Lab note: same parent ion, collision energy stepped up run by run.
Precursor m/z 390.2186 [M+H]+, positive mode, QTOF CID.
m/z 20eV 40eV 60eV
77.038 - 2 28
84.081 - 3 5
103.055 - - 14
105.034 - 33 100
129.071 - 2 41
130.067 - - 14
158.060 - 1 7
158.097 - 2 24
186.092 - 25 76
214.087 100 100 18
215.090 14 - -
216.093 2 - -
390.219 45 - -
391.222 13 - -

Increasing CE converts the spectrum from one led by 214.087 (C13H12NO2+) to one led by 105.034 (C7H5O+).
- Peak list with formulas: 214.087 C13H12NO2+, 186.092 C12H12NO+, 158.097 C11H12N+, 130.067 C9H8N+, 129.071 C10H9+, 105.034 C7H5O+, 103.055 C8H7+, 77.038 C6H5+
- Top-ranked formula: C24H27N3O2
- Common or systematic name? 4-(5-phenyl-1,3-oxazol-2-yl)-1-[4-(phenylamino)piperidin-1-yl]butan-1-one
- Deduced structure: O=C(CCCc1ncc(-c2ccccc2)o1)N1CCC(Nc2ccccc2)CC1
